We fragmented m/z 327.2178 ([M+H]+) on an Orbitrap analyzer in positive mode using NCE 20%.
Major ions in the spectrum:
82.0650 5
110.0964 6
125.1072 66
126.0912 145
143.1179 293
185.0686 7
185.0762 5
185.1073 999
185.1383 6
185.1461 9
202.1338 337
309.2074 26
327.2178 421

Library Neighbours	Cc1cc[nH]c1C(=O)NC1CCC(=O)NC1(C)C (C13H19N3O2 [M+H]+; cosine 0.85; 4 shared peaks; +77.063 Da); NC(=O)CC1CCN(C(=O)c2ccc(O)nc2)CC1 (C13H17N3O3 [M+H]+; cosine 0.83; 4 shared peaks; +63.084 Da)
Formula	C19H26N4O
Smiles	CCC(NC(=O)CCC1CCNC1)c1ncc(-c2ccccc2)[nH]1
